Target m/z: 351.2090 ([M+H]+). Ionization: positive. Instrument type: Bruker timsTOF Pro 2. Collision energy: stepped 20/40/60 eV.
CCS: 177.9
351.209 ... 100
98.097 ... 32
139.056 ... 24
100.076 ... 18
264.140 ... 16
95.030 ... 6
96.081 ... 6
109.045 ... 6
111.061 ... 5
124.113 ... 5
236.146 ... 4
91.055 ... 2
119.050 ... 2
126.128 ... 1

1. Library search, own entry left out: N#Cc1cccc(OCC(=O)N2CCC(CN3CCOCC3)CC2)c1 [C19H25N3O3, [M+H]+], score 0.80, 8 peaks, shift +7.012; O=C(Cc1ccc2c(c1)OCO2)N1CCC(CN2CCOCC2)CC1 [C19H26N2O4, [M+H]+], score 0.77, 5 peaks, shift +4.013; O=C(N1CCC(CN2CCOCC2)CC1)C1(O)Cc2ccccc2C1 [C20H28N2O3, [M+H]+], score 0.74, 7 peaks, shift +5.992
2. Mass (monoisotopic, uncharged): 350.2006
3. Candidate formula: C19H27FN2O3
4. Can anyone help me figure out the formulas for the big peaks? 139.056 C8H8FO+; 100.076 C5H10NO+; 98.097 C6H12N+
5. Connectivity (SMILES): CC(Oc1cccc(F)c1)C(=O)N1CCC(CN2CCOCC2)CC1
